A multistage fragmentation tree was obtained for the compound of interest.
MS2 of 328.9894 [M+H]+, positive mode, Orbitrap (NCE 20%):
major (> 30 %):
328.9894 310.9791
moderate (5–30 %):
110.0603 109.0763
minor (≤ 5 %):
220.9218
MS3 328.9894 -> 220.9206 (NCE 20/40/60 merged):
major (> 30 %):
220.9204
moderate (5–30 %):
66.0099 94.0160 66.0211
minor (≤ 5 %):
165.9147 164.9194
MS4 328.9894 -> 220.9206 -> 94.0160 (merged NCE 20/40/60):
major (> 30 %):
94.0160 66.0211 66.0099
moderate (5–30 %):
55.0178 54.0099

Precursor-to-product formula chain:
C10H10IN4O+ -(C6H8N2)-> C4H2IN2O+ -(I)-> C4H2N2O+
- Candidate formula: C10H9IN4O
- Which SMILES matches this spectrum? O=C(NCc1ccccn1)c1[nH]ncc1I
